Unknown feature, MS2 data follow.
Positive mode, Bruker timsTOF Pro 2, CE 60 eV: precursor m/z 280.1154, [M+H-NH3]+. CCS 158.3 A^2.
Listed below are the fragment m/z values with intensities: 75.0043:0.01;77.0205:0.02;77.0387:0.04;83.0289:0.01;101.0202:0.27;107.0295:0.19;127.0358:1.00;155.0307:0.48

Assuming [M+H-NH3]+, what neutral mass results? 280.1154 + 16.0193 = 296.1347 Da.
formula_candidates=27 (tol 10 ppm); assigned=C15H18F2N2O2; error=+3.5 ppm; rdbe=7
Interpretation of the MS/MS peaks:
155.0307 C8H5F2O+, loss of C7H11NO
127.0358 C7H5F2+, loss of C8H11NO2
107.0295 C7H4F+, loss of C8H12FNO2
77.0387 C6H5+, loss of C9H11F2NO2; phenyl
The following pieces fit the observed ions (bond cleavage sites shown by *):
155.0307 *C(=O)c1cc(C)c(F)cc1F
127.0358 *c1cc(C)c(F)cc1F
Record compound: N-(1-carbamoylcyclopentyl)-2,4-difluoro-N,5-dimethylbenzamide [C15H18F2N2O2] Cc1cc(C(=O)N(C)C2(C(N)=O)CCCC2)c(F)cc1F
